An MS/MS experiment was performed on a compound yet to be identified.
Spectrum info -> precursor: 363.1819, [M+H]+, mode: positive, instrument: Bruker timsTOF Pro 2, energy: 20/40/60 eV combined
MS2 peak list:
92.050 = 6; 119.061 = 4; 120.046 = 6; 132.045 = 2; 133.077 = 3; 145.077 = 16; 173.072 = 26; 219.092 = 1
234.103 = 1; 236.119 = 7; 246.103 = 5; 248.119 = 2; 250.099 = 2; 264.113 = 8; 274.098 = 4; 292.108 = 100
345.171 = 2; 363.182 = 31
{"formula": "C21H22N4O2", "groups": "amide; aniline nitrogen; benzene ring; pyridine; pyrrolidine; pyrimidine", "smiles": "Cc1cccn2c(=O)cc(CNc3ccccc3C(=O)N3CCCC3)nc12"}
